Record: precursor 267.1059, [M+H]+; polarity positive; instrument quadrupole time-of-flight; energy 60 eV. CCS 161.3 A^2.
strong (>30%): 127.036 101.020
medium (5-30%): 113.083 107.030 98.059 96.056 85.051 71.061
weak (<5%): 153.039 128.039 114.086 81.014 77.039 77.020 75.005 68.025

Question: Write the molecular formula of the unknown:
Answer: C12H12F2N4O
Question: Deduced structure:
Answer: Fc1c(F)cccc1CC(=O)Nc1nc(CC)n[nH]1
